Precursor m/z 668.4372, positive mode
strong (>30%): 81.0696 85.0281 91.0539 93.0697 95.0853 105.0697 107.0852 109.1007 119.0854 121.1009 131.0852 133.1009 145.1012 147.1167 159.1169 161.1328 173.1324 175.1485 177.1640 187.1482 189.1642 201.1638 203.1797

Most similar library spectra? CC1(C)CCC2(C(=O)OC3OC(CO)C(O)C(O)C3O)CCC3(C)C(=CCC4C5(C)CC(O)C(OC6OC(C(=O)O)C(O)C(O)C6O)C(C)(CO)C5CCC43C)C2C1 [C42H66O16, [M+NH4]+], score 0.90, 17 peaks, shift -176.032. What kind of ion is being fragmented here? [M+NH4]+. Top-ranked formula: C36H58O10. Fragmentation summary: 145.1012 C11H13+; 121.1009 C9H13+; 119.0854 C9H11+; 105.0697 C8H9+; 95.0853 C7H11+. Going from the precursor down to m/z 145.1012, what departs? C25H49NO10. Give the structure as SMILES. OC1C(OC(=O)C23CCC(C)(C)CC2C2=CCC4C5(C)CC(O)C(O)C(C)(CO)C5CCC4(C)C2(C)CC3)OC(CO)C(O)C1O. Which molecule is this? Arjunglucoside II. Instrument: Orbitrap ID-X. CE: 60% (normalized).
